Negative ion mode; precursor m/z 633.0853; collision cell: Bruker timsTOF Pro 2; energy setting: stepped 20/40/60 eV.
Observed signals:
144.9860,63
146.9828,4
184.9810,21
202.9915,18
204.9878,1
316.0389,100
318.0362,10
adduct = [2M-H]-
formula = C13H13ClFNO5
fragments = 316.0389 C13H12ClFNO5-; 184.9810 C8H3ClFO2-; 144.9860 C6H3ClFO-
smiles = O=C(O)C1COCCN1C(=O)COc1ccc(F)c(Cl)c1
